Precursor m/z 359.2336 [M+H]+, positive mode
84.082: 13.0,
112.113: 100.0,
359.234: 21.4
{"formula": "C21H30N2O3", "fragments": "112.113 C7H14N+, 84.082 C5H10N+", "smiles": "CCN(CCOc1ccc2c(C)cc(=O)oc2c1)CC1CCCN1CC", "instrument": "Bruker timsTOF Pro 2", "collision_energy": "20/40/60 eV combined", "ccs": "187.1"}
